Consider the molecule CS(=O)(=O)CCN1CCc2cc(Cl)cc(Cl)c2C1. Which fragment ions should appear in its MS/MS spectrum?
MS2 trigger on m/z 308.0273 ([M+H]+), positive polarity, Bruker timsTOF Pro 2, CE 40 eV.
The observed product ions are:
**High (above 30% of base peak)** 214.019 [C10H10Cl2N+]
**Mid (5-30%)** 136.043 [C4H10NO2S+] 178.043 [C10H9ClN+] 200.003 [C9H8Cl2N+] 228.035 [C11H12Cl2N+]
**Low (below 5%)** 107.017 [C3H7O2S+] 149.016 [C9H6Cl+] 150.023 [C9H7Cl+] 151.031 [C9H8Cl+] 172.993 [C8H7Cl2+] 179.050 [C10H10ClN+] 184.993 [C9H7Cl2+] 187.008 [C9H9Cl2+]
CCS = 166.5
